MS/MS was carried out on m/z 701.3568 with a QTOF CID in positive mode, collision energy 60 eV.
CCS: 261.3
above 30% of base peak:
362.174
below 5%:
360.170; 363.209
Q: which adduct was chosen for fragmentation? [2M+Na]+. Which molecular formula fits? C21H25NO3. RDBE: 10.
